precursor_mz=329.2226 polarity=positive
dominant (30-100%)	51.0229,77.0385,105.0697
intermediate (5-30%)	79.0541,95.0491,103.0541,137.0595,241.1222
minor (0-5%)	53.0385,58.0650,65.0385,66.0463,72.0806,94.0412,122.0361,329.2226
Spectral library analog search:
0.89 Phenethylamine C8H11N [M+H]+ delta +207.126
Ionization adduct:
[M+H]+
Formula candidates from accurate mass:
C20H28N2O2 (+0.7 ppm), C17H29FN2O3 (-2.7 ppm), C15H29ClN6 (+3.4 ppm), C18H33O3P (-4.3 ppm), C15H28F4N2O (+4.7 ppm); 13 CHNOPSFCl formulas within 5 ppm
From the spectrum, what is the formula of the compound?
C20H28N2O2
Which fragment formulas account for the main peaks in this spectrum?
241.1222 C16H17O2+, 137.0595 C8H9O2+, 105.0697 C8H9+, 103.0541 C8H7+, 95.0491 C6H7O+, 94.0412 C6H6O+, 79.0541 C6H7+, 77.0385 C6H5+
Which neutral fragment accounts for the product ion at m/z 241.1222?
C4H12N2
Key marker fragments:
77.0385 = phenyl
Tentative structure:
COc1cc(CNCCN(C)C)ccc1OCCc1ccccc1
Instrument:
Orbitrap ID-X, MSn scans merged into one pseudo-MS2
Collision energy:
NCE 15/20/40/60 merged
